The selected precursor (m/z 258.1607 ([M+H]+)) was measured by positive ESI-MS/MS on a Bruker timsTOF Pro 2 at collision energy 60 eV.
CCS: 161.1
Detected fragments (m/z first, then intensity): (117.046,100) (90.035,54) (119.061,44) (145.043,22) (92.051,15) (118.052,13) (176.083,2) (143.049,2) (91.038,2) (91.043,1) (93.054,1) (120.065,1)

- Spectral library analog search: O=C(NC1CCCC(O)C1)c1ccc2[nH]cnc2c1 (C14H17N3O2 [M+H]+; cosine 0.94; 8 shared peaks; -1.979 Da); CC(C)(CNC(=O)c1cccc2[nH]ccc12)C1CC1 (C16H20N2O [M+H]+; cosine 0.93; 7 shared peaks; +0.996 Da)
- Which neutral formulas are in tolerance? C12H20FN3O2 (-2.1 ppm), C15H19N3O (+2.4 ppm), C9H21F2N3O3 (-6.5 ppm), C8H16FN9 (+8.4 ppm); 8 CHNOPSFCl formulas within 10 ppm
- Give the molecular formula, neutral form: C15H19N3O
- Write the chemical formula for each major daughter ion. 119.061 C7H7N2+, 117.046 C7H5N2+, 92.051 C6H6N+
- Substance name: N-methyl-N-[1-(1-methylcyclopropyl)ethyl]-1H-1,3-benzodiazole-5-carboxamide
- Propose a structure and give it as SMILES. CC(N(C)C(=O)c1ccc2[nH]cnc2c1)C1(C)CC1
